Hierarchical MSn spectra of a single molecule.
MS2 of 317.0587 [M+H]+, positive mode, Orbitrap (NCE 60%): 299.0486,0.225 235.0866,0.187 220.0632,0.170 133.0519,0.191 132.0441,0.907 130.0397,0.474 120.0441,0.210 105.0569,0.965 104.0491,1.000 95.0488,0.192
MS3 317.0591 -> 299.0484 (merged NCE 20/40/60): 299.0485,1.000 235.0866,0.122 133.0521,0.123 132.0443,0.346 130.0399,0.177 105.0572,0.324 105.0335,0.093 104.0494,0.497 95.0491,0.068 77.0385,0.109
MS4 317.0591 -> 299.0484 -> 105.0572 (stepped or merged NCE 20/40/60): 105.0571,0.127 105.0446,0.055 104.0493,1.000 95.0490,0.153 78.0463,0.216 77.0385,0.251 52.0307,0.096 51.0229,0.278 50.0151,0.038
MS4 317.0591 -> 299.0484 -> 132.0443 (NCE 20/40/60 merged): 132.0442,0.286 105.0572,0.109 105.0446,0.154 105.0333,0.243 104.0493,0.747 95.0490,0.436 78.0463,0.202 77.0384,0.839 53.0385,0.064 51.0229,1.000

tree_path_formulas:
C15H13N2O4S+ -(H2O)-> C15H11N2O3S+ -(C8H4NO3S)-> C7H7N+
C15H13N2O4S+ -(H2O)-> C15H11N2O3S+ -(C7H5NO2S)-> C8H6NO+
Deduce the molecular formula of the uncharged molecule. C15H12N2O4S. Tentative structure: c1cccc(N(C)C2=NS(=O)(=O)c3ccccc32)c1C(=O)O.
